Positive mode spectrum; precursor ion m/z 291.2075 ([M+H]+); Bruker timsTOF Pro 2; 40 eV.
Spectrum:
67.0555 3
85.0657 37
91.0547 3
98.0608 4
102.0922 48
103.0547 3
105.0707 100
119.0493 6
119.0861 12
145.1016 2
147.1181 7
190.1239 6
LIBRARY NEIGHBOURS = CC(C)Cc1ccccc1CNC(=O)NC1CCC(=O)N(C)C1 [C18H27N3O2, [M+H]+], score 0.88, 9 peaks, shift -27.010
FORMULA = C17H26N2O2
FRAGMENTS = 190.1239 C12H16NO+; 147.1181 C11H15+; 119.0861 C9H11+; 102.0922 C5H12NO+; 85.0657 C5H9O+
GROUPS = urea, benzene ring
SMILES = Cc1ccc(C(C)(C)CNC(=O)NC2CCOCC2)cc1
